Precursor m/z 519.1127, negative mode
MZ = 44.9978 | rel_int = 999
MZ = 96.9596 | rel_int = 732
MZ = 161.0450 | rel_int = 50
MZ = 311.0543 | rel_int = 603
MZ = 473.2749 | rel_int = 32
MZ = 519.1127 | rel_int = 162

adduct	[M+HCOO]-
formula	C23H22O11
fragments	311.0543 C17H11O6-; 161.0450 C6H9O5-; 44.9978 CHO2-
rdbe	13
class	Phenylpropanoids and polyketides > Isoflavonoids > Isoflavonoid O-glycosides
np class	Shikimates and Phenylpropanoids; Isoflavonoids; Isoflavones
smiles	COc1c2c(cc3occ(-c4ccc(OC5OC(CO)C(O)C(O)C5O)cc4)c(=O)c13)OCO2
name	5-Methoxy-4'-(beta-D-glucopyranosyloxy)-6,7-(methylenedioxy)isoflavone
main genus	Iris
instrument	Orbitrap ID-X
collision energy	15% (normalized)
